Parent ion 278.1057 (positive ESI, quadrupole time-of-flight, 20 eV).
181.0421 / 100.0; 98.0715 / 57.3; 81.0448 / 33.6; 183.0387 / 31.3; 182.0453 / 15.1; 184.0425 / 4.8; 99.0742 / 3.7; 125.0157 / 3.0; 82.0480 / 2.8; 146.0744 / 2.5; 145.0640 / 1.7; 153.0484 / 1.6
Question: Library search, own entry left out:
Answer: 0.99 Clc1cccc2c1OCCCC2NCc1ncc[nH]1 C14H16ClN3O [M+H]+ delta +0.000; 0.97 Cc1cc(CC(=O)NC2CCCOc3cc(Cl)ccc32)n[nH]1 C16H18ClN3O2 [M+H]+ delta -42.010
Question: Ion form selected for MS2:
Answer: [M+H]+
Question: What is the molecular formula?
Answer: C14H16ClN3O
Question: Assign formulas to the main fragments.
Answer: 181.0421 C10H10ClO+; 98.0715 C4H8N3+; 81.0448 C4H5N2+
Question: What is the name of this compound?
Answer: 8-chloro-N-[(1H-imidazol-2-yl)methyl]-2,3,4,5-tetrahydro-1-benzoxepin-5-amine
Question: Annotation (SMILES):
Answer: Clc1ccc2c(c1)OCCCC2NCc1ncc[nH]1
